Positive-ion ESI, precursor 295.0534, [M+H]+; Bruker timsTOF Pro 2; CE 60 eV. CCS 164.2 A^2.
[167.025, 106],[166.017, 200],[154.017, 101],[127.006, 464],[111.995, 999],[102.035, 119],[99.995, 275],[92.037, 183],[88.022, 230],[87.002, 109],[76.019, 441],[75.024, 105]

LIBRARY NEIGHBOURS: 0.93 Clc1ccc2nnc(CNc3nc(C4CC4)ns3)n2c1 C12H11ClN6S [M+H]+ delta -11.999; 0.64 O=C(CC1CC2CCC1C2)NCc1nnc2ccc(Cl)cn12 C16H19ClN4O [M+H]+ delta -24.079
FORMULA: C11H11ClN6S
SMILES: c1(Cl)ccc2nnc(CNc3nc(CC)ns3)n2c1
NAME: N-({6-chloro-[1,2,4]triazolo[4,3-a]pyridin-3-yl}methyl)-3-ethyl-1,2,4-thiadiazol-5-amine
